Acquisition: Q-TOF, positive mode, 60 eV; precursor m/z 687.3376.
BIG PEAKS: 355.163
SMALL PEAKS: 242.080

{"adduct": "[2M+Na]+", "formula": "C18H24N2O4", "precursor_ion": "C36H48N4NaO8+", "smiles": "c1ccc(CC(=O)N2CC(OC)CC2CO)cc1N1CCCC1=O"}
